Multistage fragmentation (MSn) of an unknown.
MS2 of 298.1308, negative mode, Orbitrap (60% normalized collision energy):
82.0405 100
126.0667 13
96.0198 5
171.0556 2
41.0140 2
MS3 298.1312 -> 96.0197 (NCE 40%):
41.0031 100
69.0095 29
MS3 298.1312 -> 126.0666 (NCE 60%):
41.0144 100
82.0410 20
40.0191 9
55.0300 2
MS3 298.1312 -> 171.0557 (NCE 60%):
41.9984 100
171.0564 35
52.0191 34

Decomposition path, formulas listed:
C15H16N5O2- -(C10H8N2O)-> C5H8N3O-
C15H16N5O2- -(C5H9N3O)-> C10H7N2O-
Adduct	[M-H]-
Formula	C15H17N5O2
Smiles	CC(O)Cc1cn(CCc2nc3ccccc3c(=O)[nH]2)nn1
Name	2-{2-[4-(2-hydroxypropyl)-1H-1,2,3-triazol-1-yl]ethyl}-3,4-dihydroquinazolin-4-one
